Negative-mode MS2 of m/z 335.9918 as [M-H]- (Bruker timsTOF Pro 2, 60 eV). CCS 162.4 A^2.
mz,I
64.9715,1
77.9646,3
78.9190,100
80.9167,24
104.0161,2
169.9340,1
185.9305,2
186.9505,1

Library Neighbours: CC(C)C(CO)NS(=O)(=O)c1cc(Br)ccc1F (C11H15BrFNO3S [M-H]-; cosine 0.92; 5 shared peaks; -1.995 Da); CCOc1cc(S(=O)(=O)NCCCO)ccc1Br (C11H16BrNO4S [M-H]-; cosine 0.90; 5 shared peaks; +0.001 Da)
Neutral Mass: 336.9983
Formula: C11H16BrNO4S
Rdbe: 4
Smiles: CCC(CO)NS(=O)(=O)c1cc(Br)ccc1OC
